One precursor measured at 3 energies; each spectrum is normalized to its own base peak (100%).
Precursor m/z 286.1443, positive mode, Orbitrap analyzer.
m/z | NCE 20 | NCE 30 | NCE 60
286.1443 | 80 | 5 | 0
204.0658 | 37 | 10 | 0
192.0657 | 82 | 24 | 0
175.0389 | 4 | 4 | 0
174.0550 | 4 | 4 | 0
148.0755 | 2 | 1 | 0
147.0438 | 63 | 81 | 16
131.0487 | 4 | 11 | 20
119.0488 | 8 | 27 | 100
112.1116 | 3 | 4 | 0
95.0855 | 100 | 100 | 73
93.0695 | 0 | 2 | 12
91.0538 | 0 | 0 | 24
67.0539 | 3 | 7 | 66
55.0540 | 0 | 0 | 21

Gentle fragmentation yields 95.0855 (C7H11+) as the main ion, while stronger fragmentation makes 119.0488 (C8H7O+) the main ion.
Adduct	[M+H-H2O]+
Formula	C17H21NO4
Smiles	O=C1OC(C(=O)NCC2(O)CCCCC2)Cc2ccccc21
